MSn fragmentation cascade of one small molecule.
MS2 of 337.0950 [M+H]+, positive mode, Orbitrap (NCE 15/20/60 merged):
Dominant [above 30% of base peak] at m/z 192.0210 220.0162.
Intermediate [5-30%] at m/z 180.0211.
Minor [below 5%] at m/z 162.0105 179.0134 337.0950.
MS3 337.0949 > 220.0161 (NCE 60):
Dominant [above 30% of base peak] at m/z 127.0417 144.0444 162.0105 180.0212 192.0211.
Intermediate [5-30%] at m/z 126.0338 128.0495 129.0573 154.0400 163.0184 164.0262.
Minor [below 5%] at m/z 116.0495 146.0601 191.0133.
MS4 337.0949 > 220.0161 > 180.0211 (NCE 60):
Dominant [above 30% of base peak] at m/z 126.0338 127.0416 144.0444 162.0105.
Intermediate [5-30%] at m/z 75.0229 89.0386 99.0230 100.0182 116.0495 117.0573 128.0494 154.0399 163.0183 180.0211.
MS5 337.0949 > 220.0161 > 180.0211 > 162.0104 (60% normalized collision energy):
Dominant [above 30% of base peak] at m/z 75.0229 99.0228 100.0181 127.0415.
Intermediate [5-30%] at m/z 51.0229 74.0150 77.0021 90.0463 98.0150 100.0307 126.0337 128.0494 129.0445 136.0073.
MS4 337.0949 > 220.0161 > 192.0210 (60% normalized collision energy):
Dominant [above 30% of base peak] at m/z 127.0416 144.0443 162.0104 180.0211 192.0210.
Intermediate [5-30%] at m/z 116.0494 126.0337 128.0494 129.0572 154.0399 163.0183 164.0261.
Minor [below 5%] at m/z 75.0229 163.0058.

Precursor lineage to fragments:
C16H18ClN2O4+ -(C5H11NO2)-> C11H7ClNO2+ -(C2O)-> C9H7ClNO+ -(H2O)-> C9H5ClN+
C16H18ClN2O4+ -(C5H11NO2)-> C11H7ClNO2+ -(CO)-> C10H7ClNO+
1. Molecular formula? C16H17ClN2O4
2. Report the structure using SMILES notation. O=C(O)CCCCNC(=O)COc1ccc(Cl)c2cccnc12
